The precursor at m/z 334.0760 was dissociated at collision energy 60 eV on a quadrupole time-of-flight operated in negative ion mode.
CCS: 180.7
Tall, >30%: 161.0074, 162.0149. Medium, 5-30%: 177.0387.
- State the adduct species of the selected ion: [M-H]-
- So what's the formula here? C16H17NO5S
- Write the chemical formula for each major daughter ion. 177.0387 C10H9OS-; 162.0149 C9H6OS-; 161.0074 C9H5OS-
- Please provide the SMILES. COc1ccc2sc(C(=O)N3CCOC(C(=O)O)C3)c(C)c2c1
